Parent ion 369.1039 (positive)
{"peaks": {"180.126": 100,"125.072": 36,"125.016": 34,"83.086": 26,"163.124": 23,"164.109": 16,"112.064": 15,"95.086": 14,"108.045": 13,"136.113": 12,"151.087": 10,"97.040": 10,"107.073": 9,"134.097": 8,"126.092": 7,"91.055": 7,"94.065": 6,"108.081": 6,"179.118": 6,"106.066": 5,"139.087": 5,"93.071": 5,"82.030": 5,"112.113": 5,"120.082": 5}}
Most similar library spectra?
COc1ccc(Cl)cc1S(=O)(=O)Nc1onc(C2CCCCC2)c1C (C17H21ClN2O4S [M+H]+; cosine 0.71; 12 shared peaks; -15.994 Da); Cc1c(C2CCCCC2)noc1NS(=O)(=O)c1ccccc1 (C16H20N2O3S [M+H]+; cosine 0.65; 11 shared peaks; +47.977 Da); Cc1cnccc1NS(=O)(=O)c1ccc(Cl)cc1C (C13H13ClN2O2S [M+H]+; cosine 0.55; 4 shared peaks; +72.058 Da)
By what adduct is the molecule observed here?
[M+H]+
Mass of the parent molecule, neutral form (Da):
368.0961
Possible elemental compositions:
C17H21ClN2O3S (+1.3 ppm), C9H20Cl2F2N6O3 (+6.6 ppm), C9H18Cl2N10O2 (-6.8 ppm), C13H17FN8S2 (-9.6 ppm); 145 CHNOPSFCl formulas within 10 ppm
Give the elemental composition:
C17H21ClN2O3S
Write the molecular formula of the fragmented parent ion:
C17H22ClN2O3S+
Which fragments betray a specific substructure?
125.016 = chlorobenzyl
Inferred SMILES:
c1cc(Cl)cc(S(=O)(=O)Nc2onc(C3CCCCC3)c2C)c1C
Name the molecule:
5-chloro-N-(3-cyclohexyl-4-methyl-1,2-oxazol-5-yl)-2-methylbenzene-1-sulfonamide
Which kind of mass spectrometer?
Bruker timsTOF Pro 2
Energy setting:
40 eV
CCS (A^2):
189.6
